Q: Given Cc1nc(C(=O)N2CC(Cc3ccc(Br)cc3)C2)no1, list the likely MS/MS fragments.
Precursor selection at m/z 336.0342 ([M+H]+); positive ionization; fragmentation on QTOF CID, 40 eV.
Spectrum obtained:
Peak | m/z (Th) | Abundance | ion
--- | --- | --- | ---
1 | 115.0552 | 0.21 | C9H7+
2 | 128.0631 | 0.10 | C10H8+
3 | 129.0705 | 0.46 | C10H9+
4 | 130.0784 | 1.00 | C10H10+
5 | 168.9652 | 0.09 | C7H6Br+
6 | 206.9811 | 0.11 | C10H8Br+
